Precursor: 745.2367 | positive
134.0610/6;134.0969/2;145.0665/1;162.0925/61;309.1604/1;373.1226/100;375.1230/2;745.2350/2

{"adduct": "[2M+H]+", "formula": "C19H20N2O4S", "precursor_ion": "C38H41N4O8S2+", "fragments": "162.0925 C10H12NO+, 134.0610 C8H8NO+", "smiles": "c12cc(S(=O)(=O)N3CC(C)Oc4cc(C)ccc43)ccc1CCNC2=O", "name": "7-[(2,7-dimethyl-3,4-dihydro-2H-1,4-benzoxazin-4-yl)sulfonyl]-1,2,3,4-tetrahydroisoquinolin-1-one", "instrument": "Bruker timsTOF Pro 2", "collision_energy": "20/40/60 eV combined", "ccs": "260.0"}
